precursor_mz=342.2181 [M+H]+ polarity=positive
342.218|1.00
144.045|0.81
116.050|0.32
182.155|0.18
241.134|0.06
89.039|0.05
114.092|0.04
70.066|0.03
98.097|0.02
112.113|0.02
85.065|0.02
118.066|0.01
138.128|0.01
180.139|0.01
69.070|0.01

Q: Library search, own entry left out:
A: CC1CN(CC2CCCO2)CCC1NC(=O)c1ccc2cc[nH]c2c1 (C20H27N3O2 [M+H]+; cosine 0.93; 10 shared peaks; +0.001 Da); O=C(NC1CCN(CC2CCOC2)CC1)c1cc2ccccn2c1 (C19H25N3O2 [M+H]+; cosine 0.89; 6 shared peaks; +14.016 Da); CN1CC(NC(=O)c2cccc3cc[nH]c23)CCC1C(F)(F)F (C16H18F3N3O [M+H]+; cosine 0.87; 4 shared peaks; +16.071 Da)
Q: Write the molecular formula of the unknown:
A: C20H27N3O2
Q: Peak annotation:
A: 241.134 C15H17N2O+; 182.155 C11H20NO+; 144.045 C9H6NO+; 116.050 C8H6N+; 114.092 C6H12NO+
Q: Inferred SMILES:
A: CC1CN(CC2CCCO2)CCC1NC(=O)c1cc2ccccn2c1
Q: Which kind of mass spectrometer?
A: Bruker timsTOF Pro 2
Q: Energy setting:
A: 20/40/60 eV combined
Q: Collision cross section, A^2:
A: 190.1
